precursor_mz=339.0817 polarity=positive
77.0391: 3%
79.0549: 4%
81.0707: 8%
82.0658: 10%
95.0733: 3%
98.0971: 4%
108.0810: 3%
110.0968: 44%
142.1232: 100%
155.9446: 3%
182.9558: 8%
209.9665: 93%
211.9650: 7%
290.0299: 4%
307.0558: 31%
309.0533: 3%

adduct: [M+H]+
neutral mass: 338.0742
formula: C14H19BrN4O
fragments: 307.0558 C13H16BrN4+, 290.0299 C13H13BrN3+, 209.9665 C7H5BrN3+, 182.9558 C6H4BrN2+, 142.1232 C8H16NO+, 110.0968 C7H12N+, 82.0658 C5H8N+, 81.0707 C6H9+
rdbe: 7
smiles: c1c(Br)cnc(NCC2(COC)CCNCC2)c1C#N
instrument: Bruker timsTOF Pro 2
collision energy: 40 eV
ccs: 177.2
